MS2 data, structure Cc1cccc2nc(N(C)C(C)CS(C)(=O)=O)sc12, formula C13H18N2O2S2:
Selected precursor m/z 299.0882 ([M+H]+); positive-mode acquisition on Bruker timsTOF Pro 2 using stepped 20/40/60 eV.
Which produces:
  m/z (Th)  Rel. Int. annotation
   121.032          6   C4H9O2S+
   148.022          6    C8H6NS+
   149.030         20    C8H7NS+
   150.038         35    C8H8NS+
   163.038          6
   164.041         14   C8H8N2S+
   177.049          9   C9H9N2S+
   178.057         25  C9H10N2S+
   179.064         36  C9H11N2S+
   205.080          9 C11H13N2S+
   219.095          8 C12H15N2S+
   299.089        100 C13H19N2O2S2+
CCS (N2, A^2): 162.2
